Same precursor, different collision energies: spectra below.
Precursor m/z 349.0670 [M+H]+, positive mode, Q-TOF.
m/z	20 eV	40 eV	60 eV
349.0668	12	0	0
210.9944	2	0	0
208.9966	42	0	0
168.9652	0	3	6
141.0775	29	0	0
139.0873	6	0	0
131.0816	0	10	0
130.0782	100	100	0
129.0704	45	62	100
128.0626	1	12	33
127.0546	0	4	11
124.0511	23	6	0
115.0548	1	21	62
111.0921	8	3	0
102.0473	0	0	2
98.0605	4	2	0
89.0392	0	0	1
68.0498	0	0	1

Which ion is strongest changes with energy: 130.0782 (C10H10+) at the low end, 129.0704 (C10H9+) at the high end.
{"fragments": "208.9966 C10H10Br+; 141.0775 C5H9N4O+; 130.0782 C10H10+; 129.0704 C10H9+; 128.0626 C10H8+; 127.0546 C10H7+; 124.0511 C5H6N3O+; 115.0548 C9H7+", "formula": "C15H17BrN4O", "smiles": "C1(NC(=O)c2nnn(C)c2C)CC(c2ccc(Br)cc2)C1"}
